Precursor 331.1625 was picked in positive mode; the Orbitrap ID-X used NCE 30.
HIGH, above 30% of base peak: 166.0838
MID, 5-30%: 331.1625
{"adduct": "[M+H]+", "formula": "C16H21F3N2O2", "fragments": "166.0838 C7H11F3N+", "smiles": "c1(OCC)ccc(NC(=O)CN2CCC(C(F)(F)F)CC2)cc1"}
